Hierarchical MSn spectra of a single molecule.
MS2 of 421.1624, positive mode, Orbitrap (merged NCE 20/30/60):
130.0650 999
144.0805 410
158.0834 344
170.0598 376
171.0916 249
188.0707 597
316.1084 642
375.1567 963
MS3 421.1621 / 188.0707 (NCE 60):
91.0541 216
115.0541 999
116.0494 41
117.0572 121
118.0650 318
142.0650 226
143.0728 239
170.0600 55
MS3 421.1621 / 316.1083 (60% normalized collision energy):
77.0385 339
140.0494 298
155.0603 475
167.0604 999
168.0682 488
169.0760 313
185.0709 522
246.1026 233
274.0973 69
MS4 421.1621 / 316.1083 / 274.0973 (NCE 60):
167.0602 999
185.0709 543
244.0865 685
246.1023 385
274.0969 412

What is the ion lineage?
C21H21N6O4+, minus C10H11N5O2 gives C11H10NO2+
Adduct: [M+H]+
Formula: C21H20N6O4
Smiles: Cn1nnc(-c2ccc(OCC(=O)NC(Cc3c[nH]c4ccccc34)C(=O)O)cc2)n1
